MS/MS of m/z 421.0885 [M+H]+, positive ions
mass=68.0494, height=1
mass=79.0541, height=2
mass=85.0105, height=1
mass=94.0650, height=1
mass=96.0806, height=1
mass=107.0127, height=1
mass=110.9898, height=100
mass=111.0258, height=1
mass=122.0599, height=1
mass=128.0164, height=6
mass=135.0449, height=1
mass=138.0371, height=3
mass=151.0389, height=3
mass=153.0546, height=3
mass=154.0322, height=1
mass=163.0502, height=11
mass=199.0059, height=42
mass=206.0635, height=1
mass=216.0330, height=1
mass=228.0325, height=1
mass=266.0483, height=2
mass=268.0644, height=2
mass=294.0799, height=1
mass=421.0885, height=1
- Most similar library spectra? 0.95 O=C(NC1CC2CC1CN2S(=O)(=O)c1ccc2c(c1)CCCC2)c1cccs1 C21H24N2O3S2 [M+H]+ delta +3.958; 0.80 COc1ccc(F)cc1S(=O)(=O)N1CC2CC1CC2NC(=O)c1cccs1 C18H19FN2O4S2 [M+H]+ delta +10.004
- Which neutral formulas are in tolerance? C16H16ClF3N4O4 (0.0 ppm), C22H23Cl2O2P (-0.1 ppm), C19H20N2O5S2 (-0.3 ppm), C16H22Cl2F4N2S (-1.1 ppm), C11H19ClF6N4O2S (-2.2 ppm); 143 CHNOPSFCl formulas within 5 ppm
- Elemental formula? C19H20N2O5S2
- Annotated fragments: 199.0059 C8H7O4S+; 138.0371 C7H8NS+; 128.0164 C5H6NOS+; 110.9898 C5H3OS+
- Elucidated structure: O=C(NC1CC2CC1CN2S(=O)(=O)c1ccc2c(c1)OCCO2)c1cccs1
- Instrument: Orbitrap ID-X
- Which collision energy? 45% (normalized)
